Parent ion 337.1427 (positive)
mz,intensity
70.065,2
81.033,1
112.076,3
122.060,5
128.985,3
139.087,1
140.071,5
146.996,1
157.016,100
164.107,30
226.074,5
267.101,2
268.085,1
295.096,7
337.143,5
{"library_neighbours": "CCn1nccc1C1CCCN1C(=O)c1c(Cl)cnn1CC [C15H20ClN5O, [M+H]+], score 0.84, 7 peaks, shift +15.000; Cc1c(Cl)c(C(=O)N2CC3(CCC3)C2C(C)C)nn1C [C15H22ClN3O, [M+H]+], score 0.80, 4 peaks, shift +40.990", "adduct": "[M+H]+", "candidate_formulas": "C16H21ClN4O2 (+0.4 ppm), C15H21N4O3P (+0.9 ppm), C21H20O4 (-2.2 ppm), C11H24ClF3N4S (-2.4 ppm), C10H22F2N2O8 (+3.0 ppm); 34 CHNOPSFCl formulas within 5 ppm", "formula": "C16H21ClN4O2", "fragments": "295.096 C13H16ClN4O2+; 226.074 C10H13ClN3O+; 164.107 C10H14NO+; 157.016 C6H6ClN2O+; 122.060 C7H8NO+", "smiles": "C(=O)(c1c(Cl)cnn1CC)N1CCCC1c1cc(C(C)C)no1", "name": "5-[1-(4-CHLORO-1-ETHYL-1H-PYRAZOLE-5-CARBONYL)PYRROLIDIN-2-YL]-3-(PROPAN-2-YL)-1,2-OXAZOLE", "instrument": "Orbitrap ID-X", "collision_energy": "30% (normalized)"}
